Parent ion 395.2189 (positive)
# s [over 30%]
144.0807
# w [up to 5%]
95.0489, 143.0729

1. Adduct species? [M+H]+
2. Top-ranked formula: C21H26N6O2
3. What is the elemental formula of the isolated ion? C21H27N6O2+
4. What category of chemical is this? N-alkylindoles
5. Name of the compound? Quisinostat
6. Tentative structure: Cn1cc(CNCC2CCN(c3ncc(C(=O)NO)cn3)CC2)c2ccccc21
7. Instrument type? Orbitrap ID-X
8. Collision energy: 60% (normalized)
